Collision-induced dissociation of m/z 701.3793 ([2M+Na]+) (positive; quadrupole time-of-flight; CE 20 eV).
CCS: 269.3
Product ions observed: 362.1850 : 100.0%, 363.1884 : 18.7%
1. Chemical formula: C20H25N3O2
2. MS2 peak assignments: 362.1850 C20H25N3NaO2+
